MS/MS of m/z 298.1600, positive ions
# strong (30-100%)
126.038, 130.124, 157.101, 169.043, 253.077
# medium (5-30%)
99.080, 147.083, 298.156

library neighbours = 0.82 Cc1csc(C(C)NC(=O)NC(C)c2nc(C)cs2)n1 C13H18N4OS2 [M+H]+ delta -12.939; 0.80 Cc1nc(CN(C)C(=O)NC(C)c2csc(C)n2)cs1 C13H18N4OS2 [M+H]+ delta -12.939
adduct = [M+H]+
formula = C14H23N3O2S
fragments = 169.043 C7H9N2OS+, 130.124 C7H16NO+, 126.038 C6H8NS+
rdbe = 5
smiles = Cc1cnc(C(C)NC(=O)N(C)CC2CCOCC2)s1
instrument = Bruker timsTOF Pro 2
collision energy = 20 eV
ccs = 171.4
